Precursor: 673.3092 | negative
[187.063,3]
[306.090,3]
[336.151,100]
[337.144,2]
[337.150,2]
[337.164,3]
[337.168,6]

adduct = [2M-H]-
formula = C15H23N5O2S
fragments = 187.063 C9H7N4O-
smiles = CC1CN(CCCNc2ncnc3c2NC(=O)CS3)CCCO1
instrument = Bruker timsTOF Pro 2
collision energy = stepped 20/40/60 eV
ccs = 247.1
